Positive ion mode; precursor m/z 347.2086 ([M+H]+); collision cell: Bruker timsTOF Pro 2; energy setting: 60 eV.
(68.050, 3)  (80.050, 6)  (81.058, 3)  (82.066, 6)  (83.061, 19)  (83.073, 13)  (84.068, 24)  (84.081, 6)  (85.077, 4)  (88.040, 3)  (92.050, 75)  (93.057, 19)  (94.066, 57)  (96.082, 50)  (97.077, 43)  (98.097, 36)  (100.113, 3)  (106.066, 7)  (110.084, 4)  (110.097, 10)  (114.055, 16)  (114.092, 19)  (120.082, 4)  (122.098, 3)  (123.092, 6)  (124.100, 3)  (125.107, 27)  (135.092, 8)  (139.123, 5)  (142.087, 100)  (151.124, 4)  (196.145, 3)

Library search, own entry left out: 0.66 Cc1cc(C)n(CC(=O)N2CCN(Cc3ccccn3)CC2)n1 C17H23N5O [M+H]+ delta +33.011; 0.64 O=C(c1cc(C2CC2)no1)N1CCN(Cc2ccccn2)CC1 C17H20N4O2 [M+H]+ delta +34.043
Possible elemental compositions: C11H26N10OS (+0.4 ppm), C16H31N2O4P (-2.4 ppm), C18H26N4O3 (+2.4 ppm); 26 CHNOPSFCl formulas within 10 ppm
Based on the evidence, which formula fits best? C18H26N4O3
SMILES: C1CN(C2CCCCN(CC(=O)O)C2=O)CCN1Cc1cccnc1
Name: 2-(2-oxo-3-{4-[(pyridin-3-yl)methyl]piperazin-1-yl}azepan-1-yl)acetic acid
